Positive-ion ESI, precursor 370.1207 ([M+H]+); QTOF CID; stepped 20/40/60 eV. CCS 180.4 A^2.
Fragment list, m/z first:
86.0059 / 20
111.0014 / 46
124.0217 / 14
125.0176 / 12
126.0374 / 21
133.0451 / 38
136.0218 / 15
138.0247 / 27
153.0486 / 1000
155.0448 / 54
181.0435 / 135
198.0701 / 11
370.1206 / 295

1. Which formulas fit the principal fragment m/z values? 181.0435 C8H9N2OS+; 153.0486 C7H9N2S+; 133.0451 C9H6F+; 111.0014 C4H3N2S+
2. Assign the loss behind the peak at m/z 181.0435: C9H10F3N
3. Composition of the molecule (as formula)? C17H18F3N3OS
4. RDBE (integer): 9
5. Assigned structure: CC(NC(=O)C1CCCN1c1nccs1)c1ccccc1C(F)(F)F
